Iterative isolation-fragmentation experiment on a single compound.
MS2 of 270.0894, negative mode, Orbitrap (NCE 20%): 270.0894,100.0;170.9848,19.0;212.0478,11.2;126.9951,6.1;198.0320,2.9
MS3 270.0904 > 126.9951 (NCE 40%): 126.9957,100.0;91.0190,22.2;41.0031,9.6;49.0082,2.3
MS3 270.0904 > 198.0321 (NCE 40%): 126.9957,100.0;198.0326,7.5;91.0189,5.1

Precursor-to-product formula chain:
C13H17ClNO3- -(C7H13NO2)-> C6H4ClO-
C13H17ClNO3- -(C4H8O)-> C9H9ClNO2-
- Anyone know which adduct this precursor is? [M-H]-
- Give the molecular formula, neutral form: C13H18ClNO3
- What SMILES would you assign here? c1(C(=O)N(CC)CC(C)(C)O)cc(Cl)ccc1O
